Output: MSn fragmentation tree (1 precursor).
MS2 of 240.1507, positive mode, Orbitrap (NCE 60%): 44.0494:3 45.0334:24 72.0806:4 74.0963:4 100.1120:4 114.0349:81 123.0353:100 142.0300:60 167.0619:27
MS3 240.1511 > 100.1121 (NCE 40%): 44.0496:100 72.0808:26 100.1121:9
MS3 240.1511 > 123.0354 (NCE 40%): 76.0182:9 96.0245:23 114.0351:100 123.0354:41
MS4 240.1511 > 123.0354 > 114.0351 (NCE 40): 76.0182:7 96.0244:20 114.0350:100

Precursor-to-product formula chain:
C12H19FN3O+ -(C6H5FN2O)-> C6H14N+
C12H19FN3O+ -(C6H15NO)-> C6H4FN2+
- Precursor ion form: [M+H]+
- Proposed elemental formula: C12H18FN3O
- Compound: Melanin probe-1
- Top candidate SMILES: c1cc(F)cnc1C(=O)NCCN(CC)CC
